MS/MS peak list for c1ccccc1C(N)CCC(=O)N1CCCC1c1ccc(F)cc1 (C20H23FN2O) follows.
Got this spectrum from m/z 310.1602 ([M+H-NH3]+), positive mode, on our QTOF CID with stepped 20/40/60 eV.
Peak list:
> 91.0543/21
> 109.0451/69
> 115.0545/17
> 117.0701/38
> 129.0702/9
> 134.0530/11
> 147.0604/7
> 149.0765/66
> 162.0921/8
> 166.1029/13
> 174.0916/15
> 310.1608/100
CCS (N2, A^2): 173.5
